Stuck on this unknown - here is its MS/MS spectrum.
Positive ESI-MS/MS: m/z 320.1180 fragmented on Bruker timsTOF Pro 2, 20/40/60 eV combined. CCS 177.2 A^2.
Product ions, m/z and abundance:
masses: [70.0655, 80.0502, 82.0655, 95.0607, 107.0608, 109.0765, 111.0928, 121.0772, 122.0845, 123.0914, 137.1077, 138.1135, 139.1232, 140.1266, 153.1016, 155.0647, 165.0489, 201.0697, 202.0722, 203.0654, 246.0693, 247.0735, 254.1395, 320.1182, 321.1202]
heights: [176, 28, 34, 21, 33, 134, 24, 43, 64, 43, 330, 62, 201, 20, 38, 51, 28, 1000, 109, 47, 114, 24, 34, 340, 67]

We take [M+H]+, so the intact neutral weighs 320.1180 - 1.0073 = 319.1107 Da.
Filtering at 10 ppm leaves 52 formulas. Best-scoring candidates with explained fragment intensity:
C14H17N5O2S +1.3 ppm, 94%
C13H19ClFN3O3 +2.6 ppm, 93%
C12H19FN3O4P +3.1 ppm, 92%
Formula C14H17N5O2S matches the most product ion signal (+1.3 ppm, 9 rings plus double bonds).
MS2 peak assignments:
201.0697 C8H13N2O2S+, loss of C6H5N3
155.0647 C7H11N2S+, loss of C7H7N3O2
139.1232 C8H15N2+, loss of C6H3N3O2S
137.1077 C8H13N2+, loss of C6H5N3O2S
123.0914 C7H11N2+, loss of C7H7N3O2S
122.0845 C7H10N2+, loss of C7H8N3O2S
109.0765 C6H9N2+, loss of C8H9N3O2S
Cleavage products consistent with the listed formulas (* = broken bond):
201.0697 *S(=O)(=O)c1c(CC)nn(C)c1CC
139.1232 *c1c(CC)nn(C)c1CC
137.1077 *c1c(CC)nn(C)c1CC
Which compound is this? N-(4-cyanopyridin-2-yl)-3,5-diethyl-1-methyl-1H-pyrazole-4-sulfonamide, C14H17N5O2S, SMILES CCc1nn(C)c(CC)c1S(=O)(=O)Nc1cc(C#N)ccn1.
Positional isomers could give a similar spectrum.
